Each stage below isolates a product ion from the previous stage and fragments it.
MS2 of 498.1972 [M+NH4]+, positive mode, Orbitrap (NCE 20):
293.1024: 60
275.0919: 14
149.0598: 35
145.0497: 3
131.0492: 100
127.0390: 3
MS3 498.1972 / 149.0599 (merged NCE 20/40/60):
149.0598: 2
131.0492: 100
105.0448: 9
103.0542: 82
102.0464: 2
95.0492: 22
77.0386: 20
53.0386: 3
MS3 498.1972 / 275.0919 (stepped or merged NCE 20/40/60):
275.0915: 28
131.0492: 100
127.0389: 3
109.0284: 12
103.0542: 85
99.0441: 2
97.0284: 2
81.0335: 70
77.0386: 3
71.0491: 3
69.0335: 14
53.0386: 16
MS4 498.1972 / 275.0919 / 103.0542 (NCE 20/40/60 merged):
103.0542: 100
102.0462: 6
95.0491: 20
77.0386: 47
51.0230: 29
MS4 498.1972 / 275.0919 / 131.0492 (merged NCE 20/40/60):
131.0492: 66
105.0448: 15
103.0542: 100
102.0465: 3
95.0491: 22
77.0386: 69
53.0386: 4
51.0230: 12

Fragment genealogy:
C23H32NO11+, minus C14H23NO9 gives C9H9O2+
C23H32NO11+, minus C8H17NO6 gives C15H15O5+, minus C7H8O5 gives C8H7+
C23H32NO11+, minus C8H17NO6 gives C15H15O5+, minus C6H8O4 gives C9H7O+
Formula	C23H28O11
Class	Lipids and lipid-like molecules > Fatty Acyls > Fatty acyl glycosides
Smiles	OC1C(COC(=O)C=Cc2ccccc2)OC(OC2CC(C(=O)OC)=CC(O)C2O)C(O)C1O
